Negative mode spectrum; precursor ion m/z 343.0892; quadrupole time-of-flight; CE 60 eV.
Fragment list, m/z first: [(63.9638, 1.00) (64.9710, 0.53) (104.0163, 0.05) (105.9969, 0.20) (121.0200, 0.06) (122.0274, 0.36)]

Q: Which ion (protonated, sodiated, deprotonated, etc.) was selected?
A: [M-H]-
Q: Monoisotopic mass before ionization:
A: 344.0961
Q: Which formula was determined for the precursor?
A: C15H20ClN2O3S-
Q: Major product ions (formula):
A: 122.0274 C3H8NO2S-, 121.0200 C3H7NO2S-, 105.9969 C2H4NO2S-, 104.0163 C3H6NOS-, 64.9710 HO2S-, 63.9638 O2S-
Q: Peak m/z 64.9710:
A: HO2S-
Q: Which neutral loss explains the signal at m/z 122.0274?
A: C12H12ClNO
Q: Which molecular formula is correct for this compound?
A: C15H21ClN2O3S
Q: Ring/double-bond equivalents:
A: 6
Q: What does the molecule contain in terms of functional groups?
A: amide; sulfonamide; benzene ring; pyrrolidine; aryl chloride
Q: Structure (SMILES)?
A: C1(S(=O)(=O)NC(C)C)CCN(C(=O)c2ccc(C)cc2Cl)C1
Q: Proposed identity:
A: 1-(2-chloro-4-methylbenzoyl)-N-(propan-2-yl)pyrrolidine-3-sulfonamide
